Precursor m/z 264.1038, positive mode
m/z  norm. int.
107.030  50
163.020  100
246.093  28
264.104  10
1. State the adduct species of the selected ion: [M+H]+
2. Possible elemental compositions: C11H15F2NO4 (-1.5 ppm), C14H14FNO3 (+2.9 ppm), C11H19Cl2N3 (+3.5 ppm), C9H17N3O4S (+9.7 ppm); 20 CHNOPSFCl formulas within 10 ppm
3. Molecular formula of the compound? C14H14FNO3
4. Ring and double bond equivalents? 8
5. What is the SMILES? o1c(C(=O)N2CCC(C)(O)C2)cc2cc(F)ccc12
6. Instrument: Bruker timsTOF Pro 2
7. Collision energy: stepped 20/40/60 eV
